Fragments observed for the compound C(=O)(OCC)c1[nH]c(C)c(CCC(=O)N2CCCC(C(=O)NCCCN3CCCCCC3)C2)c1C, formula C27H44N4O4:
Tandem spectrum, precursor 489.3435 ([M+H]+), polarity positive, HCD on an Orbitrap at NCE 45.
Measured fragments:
443.3029 Th / 16 C25H39N4O3+, 390.2390 Th / 46 C21H32N3O4+, 346.2129 Th / 35 C19H28N3O3+, 344.1972 Th / 100 C19H26N3O3+, 318.2180 Th / 46 C18H28N3O2+, 180.1019 Th / 15 C10H14NO2+, 169.1334 Th / 31 C9H17N2O+, 148.1118 Th / 12 C10H14N+, 138.1274 Th / 38 C9H16N+, 112.1118 Th / 30 C7H14N+, 112.0752 Th / 17 C6H10NO+, 95.0599 Th / 29 C5H7N2+
